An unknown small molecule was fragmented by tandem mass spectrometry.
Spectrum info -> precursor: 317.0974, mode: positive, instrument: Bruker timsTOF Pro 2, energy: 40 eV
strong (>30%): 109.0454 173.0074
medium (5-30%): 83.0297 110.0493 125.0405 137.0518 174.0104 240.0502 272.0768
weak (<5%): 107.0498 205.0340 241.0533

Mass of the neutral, [M+H]+ basis: 317.0974 - 1.0073 = 316.0901 Da
Formula: C13H17FN2O4S, +2.6 ppm, RDBE 6 (one of 64 candidates at 10 ppm).
Annotated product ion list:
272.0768 C12H15FNO3S+, loss of formamide (or NH3 + CO) (CH3NO)
240.0502 C11H11FNO2S+, loss of C2H7NO2
173.0074 C7H6FO2S+, loss of C6H12N2O2
109.0454 C7H6F+, loss of C6H12N2O4S; fluorobenzyl
Which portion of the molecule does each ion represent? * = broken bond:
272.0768 *C1CC(OC)CN1S(=O)(=O)c1cc(C)ccc1F
240.0502 *C1CC(*)N(S(=O)(=O)c2cc(C)ccc2F)C1
173.0074 *S(=O)(=O)c1cc(C)ccc1F
109.0454 *c1cc(C)ccc1F
In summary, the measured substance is COC1CC(C(N)=O)N(S(=O)(=O)c2cc(C)ccc2F)C1, of composition C13H17FN2O4S.
